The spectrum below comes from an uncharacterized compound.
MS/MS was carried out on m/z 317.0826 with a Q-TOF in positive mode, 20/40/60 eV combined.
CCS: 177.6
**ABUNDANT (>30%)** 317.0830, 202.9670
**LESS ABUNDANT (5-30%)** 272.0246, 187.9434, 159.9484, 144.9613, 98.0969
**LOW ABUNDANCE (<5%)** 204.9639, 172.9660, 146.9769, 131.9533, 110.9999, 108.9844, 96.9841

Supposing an [M+H]+ ion, M works out to 317.0826 - 1.0073 = 316.0753 Da.
73 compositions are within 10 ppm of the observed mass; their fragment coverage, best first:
C14H18Cl2N2O2 +2.5 ppm, 97%
C13H18ClN2O3P +3.1 ppm, 97%
C8H15F2N4O5P +1.6 ppm, 75%
C9H15ClF2N4O4 +1.1 ppm, 72%
Equal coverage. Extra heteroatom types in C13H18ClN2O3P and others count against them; C14H18Cl2N2O2 stands (+2.5 ppm, RDBE 6).
Fragment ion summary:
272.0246 C12H12Cl2NO2+, loss of dimethylamine or ethylamine (C2H7N)
202.9670 C8H5Cl2O2+, loss of C6H14N2
187.9434 C7H2Cl2O2+, loss of C7H17N2
159.9484 C6H2Cl2O+, loss of C8H17N2O
144.9613 C6H3Cl2+, loss of C8H16N2O2
110.9999 C6H4Cl+, loss of C8H15ClN2O2
98.0969 C6H12N+, loss of C8H7Cl2NO2
Structural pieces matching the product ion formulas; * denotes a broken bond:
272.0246 *C1CC(NC(=O)c2cc(Cl)c(Cl)cc2OC)C1
202.9670 *C(=O)c1cc(Cl)c(Cl)cc1OC
187.9434 *Oc1cc(Cl)c(Cl)cc1C(*)=O
159.9484 *Oc1cc(Cl)c(Cl)cc1*
Record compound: 4,5-dichloro-N-[3-(dimethylamino)cyclobutyl]-2-methoxybenzamide [C14H18Cl2N2O2] COc1cc(Cl)c(Cl)cc1C(=O)NC1CC(N(C)C)C1
